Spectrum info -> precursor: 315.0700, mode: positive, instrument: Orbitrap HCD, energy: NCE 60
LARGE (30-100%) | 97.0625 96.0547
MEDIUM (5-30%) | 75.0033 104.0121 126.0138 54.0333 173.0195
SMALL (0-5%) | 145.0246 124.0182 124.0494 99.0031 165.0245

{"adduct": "[M+H]+", "formula": "C12H9F3N4O3", "groups": "amide; nitro; benzene ring; pyrazole; trifluoromethyl", "smiles": "Cn1ccc(NC(=O)c2ccc(C(F)(F)F)cc2[N+](=O)[O-])n1"}
